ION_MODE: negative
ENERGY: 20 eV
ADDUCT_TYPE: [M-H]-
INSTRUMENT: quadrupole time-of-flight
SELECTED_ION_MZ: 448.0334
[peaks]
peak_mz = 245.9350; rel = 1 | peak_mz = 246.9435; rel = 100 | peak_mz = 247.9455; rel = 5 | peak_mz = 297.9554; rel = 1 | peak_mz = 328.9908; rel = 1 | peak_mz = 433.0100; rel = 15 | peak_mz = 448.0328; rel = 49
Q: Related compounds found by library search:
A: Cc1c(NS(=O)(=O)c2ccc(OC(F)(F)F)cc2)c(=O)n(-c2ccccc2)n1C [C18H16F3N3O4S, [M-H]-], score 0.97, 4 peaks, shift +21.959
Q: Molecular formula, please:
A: C19H20BrN3O3S
Q: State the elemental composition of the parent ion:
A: C19H19BrN3O3S-
Q: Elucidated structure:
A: c1cccc(-n2c(=O)c(NS(=O)(=O)c3cc(C)c(Br)cc3C)c(C)n2C)c1
